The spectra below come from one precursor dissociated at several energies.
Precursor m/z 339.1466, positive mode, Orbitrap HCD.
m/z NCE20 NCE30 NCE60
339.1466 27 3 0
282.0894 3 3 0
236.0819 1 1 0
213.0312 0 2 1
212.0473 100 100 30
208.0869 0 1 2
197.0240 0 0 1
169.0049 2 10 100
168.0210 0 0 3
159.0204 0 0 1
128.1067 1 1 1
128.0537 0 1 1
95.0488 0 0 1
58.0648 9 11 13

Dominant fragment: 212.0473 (C10H11ClNO2+) at low energy, 169.0049 (C8H6ClO2+) at high energy.
{"adduct": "[M+H]+", "fragments": "212.0473 C10H11ClNO2+, 169.0049 C8H6ClO2+, 58.0648 C3H8N+", "formula": "C17H23ClN2O3", "name": "4-(3-chloro-4-methoxybenzoyl)-8-ethyl-1-oxa-4,8-diazaspiro[4.5]decane", "smiles": "CCN1CCC2(CC1)OCCN2C(=O)c1ccc(OC)c(Cl)c1"}
